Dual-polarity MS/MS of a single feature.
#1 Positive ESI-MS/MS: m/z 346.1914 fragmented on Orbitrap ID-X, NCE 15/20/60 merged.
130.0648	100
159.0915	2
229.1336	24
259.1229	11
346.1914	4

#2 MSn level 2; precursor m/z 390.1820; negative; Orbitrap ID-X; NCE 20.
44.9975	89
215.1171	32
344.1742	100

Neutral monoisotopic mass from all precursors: 345.1841 from 346.1914 as [M+H]+; 345.1838 from 390.1820 as [M+HCOO]-.
Q: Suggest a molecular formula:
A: C22H23N3O
Q: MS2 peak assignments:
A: from the [M+H]+ precursor, 259.1229 C18H15N2+, 229.1336 C14H17N2O+, 130.0648 C9H8N+
Q: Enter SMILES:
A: CCCC(=O)N(Cc1cccc2[nH]ccc12)Cc1cccc2[nH]ccc12
